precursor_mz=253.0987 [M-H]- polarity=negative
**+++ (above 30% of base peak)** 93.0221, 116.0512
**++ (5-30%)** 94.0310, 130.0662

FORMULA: C15H14N2O2
SMILES: CC1CN(C(=O)c2cc[nH]c(=O)c2)c2ccccc21
NAME: 4-(3-methyl-2,3-dihydro-1H-indole-1-carbonyl)-1,2-dihydropyridin-2-one
INSTRUMENT: Bruker timsTOF Pro 2
COLLISION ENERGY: 60 eV
CCS: 165.2
